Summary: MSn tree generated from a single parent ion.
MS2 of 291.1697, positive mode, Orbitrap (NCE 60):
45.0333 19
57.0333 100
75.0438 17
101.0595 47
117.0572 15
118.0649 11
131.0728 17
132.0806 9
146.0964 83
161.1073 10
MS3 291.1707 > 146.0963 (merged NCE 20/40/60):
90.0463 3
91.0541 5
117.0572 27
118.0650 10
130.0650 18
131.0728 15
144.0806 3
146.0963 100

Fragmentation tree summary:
C16H23N2O3+ -(C6H11NO3)-> C10H12N+
Adduct: [M+H]+
Formula: C16H22N2O3
Smiles: CC1OCCOC1C(=O)N1CCC(c2ccccn2)CC1
